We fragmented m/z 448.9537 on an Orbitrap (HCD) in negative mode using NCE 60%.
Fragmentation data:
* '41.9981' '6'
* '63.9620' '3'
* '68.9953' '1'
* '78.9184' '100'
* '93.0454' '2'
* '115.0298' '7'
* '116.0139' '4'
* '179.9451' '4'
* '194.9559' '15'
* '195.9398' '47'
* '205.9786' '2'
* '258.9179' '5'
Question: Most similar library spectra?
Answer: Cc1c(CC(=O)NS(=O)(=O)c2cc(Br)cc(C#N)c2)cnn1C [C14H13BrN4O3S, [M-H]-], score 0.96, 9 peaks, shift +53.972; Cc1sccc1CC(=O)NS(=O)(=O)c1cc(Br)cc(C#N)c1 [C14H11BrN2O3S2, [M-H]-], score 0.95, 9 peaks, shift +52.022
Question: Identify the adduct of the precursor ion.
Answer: [M-H]-
Question: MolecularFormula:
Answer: C14H10BrF3N4O3S
Question: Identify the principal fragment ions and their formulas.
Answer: 258.9179 C7H4BrN2O2S-, 78.9184 Br-, 41.9981 CNO-
Question: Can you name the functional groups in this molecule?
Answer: amide; nitrile; sulfonamide; benzene ring; pyrazole; trifluoromethyl; aryl bromide
Question: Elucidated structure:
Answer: c1(Br)cc(C#N)cc(S(=O)(=O)NC(=O)Cc2ccn(CC(F)(F)F)n2)c1
